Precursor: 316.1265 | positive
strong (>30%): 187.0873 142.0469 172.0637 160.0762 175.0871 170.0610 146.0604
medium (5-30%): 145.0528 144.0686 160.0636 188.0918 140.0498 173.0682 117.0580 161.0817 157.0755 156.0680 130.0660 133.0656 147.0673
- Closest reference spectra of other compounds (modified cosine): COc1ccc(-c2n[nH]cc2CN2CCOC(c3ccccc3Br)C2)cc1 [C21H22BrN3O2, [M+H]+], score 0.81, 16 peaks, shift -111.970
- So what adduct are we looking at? [M+H]+
- Candidate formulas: C12H13N9O2 (0.0 ppm), C9H22FN5O2S2 (-2.1 ppm), C17H15F2N3O (+2.9 ppm), C11H26ClN3OS2 (-4.3 ppm), C13H22N3O2PS (+6.9 ppm); 42 CHNOPSFCl formulas within 10 ppm
- Which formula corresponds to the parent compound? C17H15F2N3O
- Loss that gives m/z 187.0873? C6H5F2N
- Unsaturation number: 11
- In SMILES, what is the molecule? COc1ccc(-c2n[nH]cc2CNc2cccc(F)c2F)cc1
- Instrument: Bruker timsTOF Pro 2
- Collision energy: 40 eV
- Collision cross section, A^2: 176.1
